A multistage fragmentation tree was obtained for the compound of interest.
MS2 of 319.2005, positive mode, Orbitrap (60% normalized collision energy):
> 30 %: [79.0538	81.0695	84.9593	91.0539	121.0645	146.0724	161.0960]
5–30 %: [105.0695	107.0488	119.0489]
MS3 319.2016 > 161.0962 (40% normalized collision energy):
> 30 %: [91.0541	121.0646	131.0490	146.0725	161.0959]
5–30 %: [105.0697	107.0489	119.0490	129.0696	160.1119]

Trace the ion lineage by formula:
C18H27N2O3+ -(C7H14N2O2)-> C11H13O+
- Ion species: [M+H]+
- Give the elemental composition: C18H26N2O3
- Enter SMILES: COc1ccccc1C1CCN(C(=O)NC2CCC(O)CC2)C1
